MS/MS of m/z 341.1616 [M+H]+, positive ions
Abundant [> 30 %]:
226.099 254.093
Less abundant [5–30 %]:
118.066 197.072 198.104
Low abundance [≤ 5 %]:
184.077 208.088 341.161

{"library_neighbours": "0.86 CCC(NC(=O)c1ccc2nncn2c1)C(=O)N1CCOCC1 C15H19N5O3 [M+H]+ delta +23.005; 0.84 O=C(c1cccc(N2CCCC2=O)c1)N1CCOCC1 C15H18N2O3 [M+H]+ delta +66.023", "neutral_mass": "340.1535", "formula": "C18H20N4O3", "smiles": "c1ccc(NCc2nc(-c3ccoc3)no2)c(CN2CCOCC2)c1", "name": "N-{[3-(furan-3-yl)-1,2,4-oxadiazol-5-yl]methyl}-2-[(morpholin-4-yl)methyl]aniline", "instrument": "Bruker timsTOF Pro 2", "collision_energy": "20 eV"}
